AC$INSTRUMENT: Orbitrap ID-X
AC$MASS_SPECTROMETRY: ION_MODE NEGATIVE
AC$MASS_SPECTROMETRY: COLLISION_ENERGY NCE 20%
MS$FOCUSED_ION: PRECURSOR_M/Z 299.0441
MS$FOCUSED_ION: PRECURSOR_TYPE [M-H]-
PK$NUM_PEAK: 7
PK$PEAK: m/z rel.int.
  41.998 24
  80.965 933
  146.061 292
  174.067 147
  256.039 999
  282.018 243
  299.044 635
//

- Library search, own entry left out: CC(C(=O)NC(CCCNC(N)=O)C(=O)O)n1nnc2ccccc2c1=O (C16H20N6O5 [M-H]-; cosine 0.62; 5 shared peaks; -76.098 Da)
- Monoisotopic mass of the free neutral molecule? 300.0528
- From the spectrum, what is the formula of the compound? C10H12N4O5S
- Any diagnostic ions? 41.998 = cyanate
- What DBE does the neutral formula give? 7
- Name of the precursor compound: Carbazochrome sulfonic acid
- Compound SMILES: CN1c2cc(O)c(N=NC(N)=O)cc2CC1S(=O)(=O)O
